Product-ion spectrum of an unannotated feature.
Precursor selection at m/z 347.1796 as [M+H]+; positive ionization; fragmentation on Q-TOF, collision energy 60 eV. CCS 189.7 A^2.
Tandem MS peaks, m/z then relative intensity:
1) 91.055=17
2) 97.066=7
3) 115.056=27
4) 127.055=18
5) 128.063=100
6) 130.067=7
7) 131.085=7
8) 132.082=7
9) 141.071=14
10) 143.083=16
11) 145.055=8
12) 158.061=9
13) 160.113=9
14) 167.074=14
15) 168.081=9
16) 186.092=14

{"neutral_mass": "346.1715", "precursor_ion": "C19H27N2O2S+", "formula": "C19H26N2O2S", "groups": "urea, thioether, benzene ring", "smiles": "CSC1(CNC(=O)N2CCC=C(c3ccccc3)C2)CCOCC1"}
